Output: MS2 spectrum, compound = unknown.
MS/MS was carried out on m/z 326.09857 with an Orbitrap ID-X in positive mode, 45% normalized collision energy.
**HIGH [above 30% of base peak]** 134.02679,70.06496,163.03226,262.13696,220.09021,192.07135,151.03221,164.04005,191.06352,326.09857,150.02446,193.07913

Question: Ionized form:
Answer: [M+H]+
Question: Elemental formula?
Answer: C14H19N3O2S2
Question: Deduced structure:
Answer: CCCn1nccc1-c1csc(S(=O)(=O)N2CCCC2)c1
Question: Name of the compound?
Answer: 1-PROPYL-5-[5-(PYRROLIDINE-1-SULFONYL)THIOPHEN-3-YL]-1H-PYRAZOLE
